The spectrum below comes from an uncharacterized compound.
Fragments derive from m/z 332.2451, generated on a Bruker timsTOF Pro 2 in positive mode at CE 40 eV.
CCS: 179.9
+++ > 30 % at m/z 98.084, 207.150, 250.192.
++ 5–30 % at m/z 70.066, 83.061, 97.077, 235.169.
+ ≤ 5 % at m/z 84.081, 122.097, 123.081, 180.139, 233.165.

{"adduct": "[M+H]+", "neutral_mass": "331.2372", "precursor_ion": "C18H30N5O+", "fragments": "250.192 C14H24N3O+; 235.169 C13H21N3O+; 207.150 C12H19N2O+; 98.084 C5H10N2+; 83.061 C4H7N2+", "formula": "C18H29N5O", "rdbe": "7", "groups": "tertiary amine; nitrile; piperazine; imidazole", "smiles": "CN1CCN(CCCC2(C#N)CCOCC2)CC1c1nccn1C"}
